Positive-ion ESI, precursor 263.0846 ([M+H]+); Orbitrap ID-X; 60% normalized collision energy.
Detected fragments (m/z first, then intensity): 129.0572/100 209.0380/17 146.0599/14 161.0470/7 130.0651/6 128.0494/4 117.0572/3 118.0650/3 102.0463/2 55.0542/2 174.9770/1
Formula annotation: C13H14N2O2S. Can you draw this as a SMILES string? O=S(=O)(NCC1CC1)c1ccc2ncccc2c1.
